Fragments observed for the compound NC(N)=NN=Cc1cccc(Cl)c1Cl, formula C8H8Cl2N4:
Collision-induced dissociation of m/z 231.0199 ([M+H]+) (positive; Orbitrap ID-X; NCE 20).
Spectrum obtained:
85.0508 = 3%; 171.9718 = 11%; 213.9937 = 30%; 231.0202 = 100%
